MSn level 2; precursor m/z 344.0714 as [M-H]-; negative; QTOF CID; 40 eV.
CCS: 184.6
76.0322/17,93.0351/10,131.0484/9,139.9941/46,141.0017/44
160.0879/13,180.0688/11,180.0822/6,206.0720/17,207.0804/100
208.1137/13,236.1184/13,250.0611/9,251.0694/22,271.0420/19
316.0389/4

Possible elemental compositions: C16H15N3O4S (+1.0 ppm), C16H18ClF2NOS (+6.1 ppm), C9H17F5NO5P (+6.5 ppm), C12H11N9O2S (+8.8 ppm); 91 CHNOPSFCl formulas within 10 ppm
Proposed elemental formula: C16H15N3O4S
Q: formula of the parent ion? C16H14N3O4S-
Substructures: carboxylic acid, aniline nitrogen, sulfonamide, benzene ring, pyrazole
Write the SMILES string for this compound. S(=O)(=O)(Nc1ccc2cn(CC)nc2c1)c1ccc(C(=O)O)cc1
